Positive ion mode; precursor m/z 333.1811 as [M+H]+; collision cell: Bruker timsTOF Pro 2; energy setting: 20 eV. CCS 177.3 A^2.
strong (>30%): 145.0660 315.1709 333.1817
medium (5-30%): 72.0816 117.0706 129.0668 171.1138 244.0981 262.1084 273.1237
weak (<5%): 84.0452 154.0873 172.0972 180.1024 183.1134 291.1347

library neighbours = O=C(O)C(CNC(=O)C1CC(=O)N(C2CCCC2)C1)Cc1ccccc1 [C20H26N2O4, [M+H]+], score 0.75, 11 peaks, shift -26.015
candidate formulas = C18H24N2O4 (+0.7 ppm), C21H23F3 (-4.1 ppm), C18H27ClF2O (+5.9 ppm); 35 CHNOPSFCl formulas within 10 ppm
formula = C18H24N2O4
fragments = 315.1709 C18H23N2O3+; 244.0981 C14H14NO3+; 145.0660 C10H9O+
neutral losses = H2O (water) to 315.1709
rdbe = 8
smiles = CC(C)N1CC(C(=O)NCC(Cc2ccccc2)C(=O)O)CC1=O
